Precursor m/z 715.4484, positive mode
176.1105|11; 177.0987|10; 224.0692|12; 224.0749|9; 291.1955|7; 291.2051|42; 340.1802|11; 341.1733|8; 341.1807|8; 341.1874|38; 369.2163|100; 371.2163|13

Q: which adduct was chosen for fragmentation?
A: [2M+Na]+
Q: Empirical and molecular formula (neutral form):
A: C17H34N2O3S
Q: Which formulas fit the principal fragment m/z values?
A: 291.2051 C15H28N2NaO2+, 224.0749 C11H14NO2S+, 176.1105 C8H18NOS+
Q: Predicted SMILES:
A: CCS(=O)C1CCCCC1NC(=O)NCC(C)(C)C(O)C(C)C
Q: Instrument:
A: Bruker timsTOF Pro 2
Q: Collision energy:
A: 60 eV
Q: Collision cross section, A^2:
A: 268.3
